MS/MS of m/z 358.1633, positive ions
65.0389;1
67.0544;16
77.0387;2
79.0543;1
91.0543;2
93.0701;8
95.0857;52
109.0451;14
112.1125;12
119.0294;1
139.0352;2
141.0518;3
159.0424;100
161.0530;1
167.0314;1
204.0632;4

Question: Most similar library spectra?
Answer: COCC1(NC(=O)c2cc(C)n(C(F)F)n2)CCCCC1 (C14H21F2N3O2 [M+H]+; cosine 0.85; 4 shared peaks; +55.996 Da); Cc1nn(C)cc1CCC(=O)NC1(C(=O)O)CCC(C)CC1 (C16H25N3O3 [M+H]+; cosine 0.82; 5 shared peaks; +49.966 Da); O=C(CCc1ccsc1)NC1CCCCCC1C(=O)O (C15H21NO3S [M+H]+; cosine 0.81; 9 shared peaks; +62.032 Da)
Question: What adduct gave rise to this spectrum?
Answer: [M+H]+
Question: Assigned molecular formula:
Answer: C18H22F3NO3
Question: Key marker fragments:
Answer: 91.0543 = benzyl/tropylium, 77.0387 = phenyl
Question: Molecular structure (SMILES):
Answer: COC(=O)C1(CNC(=O)Cc2ccc(C(F)(F)F)cc2)CCCCC1
Question: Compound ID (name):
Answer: methyl 1-({2-[4-(trifluoromethyl)phenyl]acetamido}methyl)cyclohexane-1-carboxylate
Question: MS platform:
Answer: Bruker timsTOF Pro 2
Question: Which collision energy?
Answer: 60 eV
Question: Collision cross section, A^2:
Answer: 179.7
